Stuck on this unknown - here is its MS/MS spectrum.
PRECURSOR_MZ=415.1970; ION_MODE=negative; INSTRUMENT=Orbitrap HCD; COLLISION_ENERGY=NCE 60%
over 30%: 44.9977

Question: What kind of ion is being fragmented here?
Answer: [M+HCOO]-
Question: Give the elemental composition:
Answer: C18H25F3N4O
Question: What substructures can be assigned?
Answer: urea; pyridine; pyrrolidine; trifluoromethyl
Question: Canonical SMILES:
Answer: O=C(NCc1ccnc(N2CCCC2)c1)NC1CCC(C(F)(F)F)CC1
